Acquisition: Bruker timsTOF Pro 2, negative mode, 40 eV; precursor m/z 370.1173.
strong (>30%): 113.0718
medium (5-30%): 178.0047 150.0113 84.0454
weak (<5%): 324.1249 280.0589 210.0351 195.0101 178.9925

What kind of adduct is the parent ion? [M+HCOO]-
Give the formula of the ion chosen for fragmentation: C16H21ClN3O5-
Top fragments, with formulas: 150.0113 C8H5ClN-, 113.0718 C5H9N2O-, 84.0454 C4H6NO-
Any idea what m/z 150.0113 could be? C8H5ClN-
Identify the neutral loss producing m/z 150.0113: C8H16N2O5
Which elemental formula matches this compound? C15H20ClN3O3
Moieties: lactam; methoxy; urea; benzene ring; piperazine; aryl chloride
Resolved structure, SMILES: COC(CNC(=O)N1CCNC(=O)C1C)c1ccc(Cl)cc1
Proper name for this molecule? N-[2-(4-chlorophenyl)-2-methoxyethyl]-2-methyl-3-oxopiperazine-1-carboxamide
